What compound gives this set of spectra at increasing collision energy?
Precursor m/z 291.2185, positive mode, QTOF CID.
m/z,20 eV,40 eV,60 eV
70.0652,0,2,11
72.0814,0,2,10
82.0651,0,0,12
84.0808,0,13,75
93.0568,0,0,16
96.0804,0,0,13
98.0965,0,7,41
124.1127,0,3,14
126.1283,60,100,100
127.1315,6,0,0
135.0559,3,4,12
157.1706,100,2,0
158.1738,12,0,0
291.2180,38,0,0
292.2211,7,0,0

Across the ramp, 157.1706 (C9H21N2+) is the base peak at the low end and 126.1283 (C8H16N+) at the high end.
Ion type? [M+H]+
Key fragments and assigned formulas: 157.1706 C9H21N2+; 135.0559 C7H7N2O+; 126.1283 C8H16N+; 124.1127 C8H14N+; 98.0965 C6H12N+; 96.0804 C6H10N+; 93.0568 C6H7N+; 84.0808 C5H10N+
Provide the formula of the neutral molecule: C16H26N4O
Identify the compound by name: 3-methyl-3-(1-propylpiperidin-4-yl)-1-[(pyridin-4-yl)methyl]urea
Putative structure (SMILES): CCCN1CCC(N(C)C(=O)NCc2ccncc2)CC1
